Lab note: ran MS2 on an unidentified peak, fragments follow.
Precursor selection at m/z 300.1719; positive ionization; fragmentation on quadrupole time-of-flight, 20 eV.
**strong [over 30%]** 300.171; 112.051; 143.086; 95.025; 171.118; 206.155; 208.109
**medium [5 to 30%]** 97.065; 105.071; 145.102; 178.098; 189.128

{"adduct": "[M+H]+", "neutral_mass": "299.1634", "precursor_ion": "C17H22N3O2+", "formula": "C17H21N3O2", "rdbe": "9", "smiles": "Cc1ccccc1C1(CNC(=O)c2cn[nH]c2)CCOCC1"}
